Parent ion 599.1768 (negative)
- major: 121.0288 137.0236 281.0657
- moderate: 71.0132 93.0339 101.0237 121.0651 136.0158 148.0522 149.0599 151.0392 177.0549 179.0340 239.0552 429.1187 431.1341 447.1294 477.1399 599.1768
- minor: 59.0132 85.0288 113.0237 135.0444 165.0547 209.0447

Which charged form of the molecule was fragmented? [M-H]-
Formula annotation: C30H32O13
Annotated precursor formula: C30H31O13-
What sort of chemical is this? Lipids and lipid-like molecules / Prenol lipids
Predicted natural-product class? Terpenoids > Monoterpenoids > Pinane monoterpenoids
SMILES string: CC12CC3(O)OC(O1)C1(COC(=O)c4ccccc4)C3CC21OC1OC(COC(=O)c2ccc(O)cc2)C(O)C(O)C1O
Molecule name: mudanpioside C
Which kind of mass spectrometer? Orbitrap ID-X
CE: merged NCE 20/30/60
